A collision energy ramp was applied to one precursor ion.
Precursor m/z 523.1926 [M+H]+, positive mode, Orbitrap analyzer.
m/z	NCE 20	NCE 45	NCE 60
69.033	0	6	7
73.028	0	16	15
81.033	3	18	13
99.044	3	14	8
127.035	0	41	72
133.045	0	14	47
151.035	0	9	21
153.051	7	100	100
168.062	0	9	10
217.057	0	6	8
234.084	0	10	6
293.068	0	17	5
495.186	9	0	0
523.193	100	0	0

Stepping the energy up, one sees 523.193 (C23H29F2N6O4S+) lose its lead to 153.051 (C9H7F2+).
Elemental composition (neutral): C23H28F2N6O4S. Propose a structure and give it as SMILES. CCCSc1nc(NC2CC2c2ccc(F)c(F)c2)c2nnn(C3CC(OCCO)C(O)C3O)c2n1. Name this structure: Ticagrelor.
